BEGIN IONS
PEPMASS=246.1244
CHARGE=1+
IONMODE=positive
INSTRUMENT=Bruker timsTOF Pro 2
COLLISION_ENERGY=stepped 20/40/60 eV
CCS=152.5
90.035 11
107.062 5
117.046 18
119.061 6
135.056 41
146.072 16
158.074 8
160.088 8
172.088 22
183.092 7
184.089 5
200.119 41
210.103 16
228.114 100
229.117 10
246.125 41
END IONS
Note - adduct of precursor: [M+H]+. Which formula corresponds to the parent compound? C13H15N3O2. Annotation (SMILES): Cc1ccc(C#N)c(N2CCCC(C(=O)O)C2)n1.
